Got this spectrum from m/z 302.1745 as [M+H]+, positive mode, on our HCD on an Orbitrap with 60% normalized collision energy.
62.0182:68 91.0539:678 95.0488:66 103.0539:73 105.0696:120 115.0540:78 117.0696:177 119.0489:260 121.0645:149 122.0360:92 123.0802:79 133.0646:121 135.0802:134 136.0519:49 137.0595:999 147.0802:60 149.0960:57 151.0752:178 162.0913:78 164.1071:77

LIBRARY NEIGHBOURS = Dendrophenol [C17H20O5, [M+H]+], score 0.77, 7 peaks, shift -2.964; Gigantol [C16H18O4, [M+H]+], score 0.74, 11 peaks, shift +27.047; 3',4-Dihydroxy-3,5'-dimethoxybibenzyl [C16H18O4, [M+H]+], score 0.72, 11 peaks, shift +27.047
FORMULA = C18H23NO3
PRECURSOR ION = C18H24NO3+
FRAGMENTS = 151.0752 C9H11O2+; 137.0595 C8H9O2+; 135.0802 C9H11O+; 133.0646 C9H9O+; 121.0645 C8H9O+; 119.0489 C8H7O+; 117.0696 C9H9+; 91.0539 C7H7+
DIAGNOSTIC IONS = 91.0539 = benzyl/tropylium
SMILES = COC1=CCC2=C(CCNC2Cc2ccc(O)c(OC)c2)C1
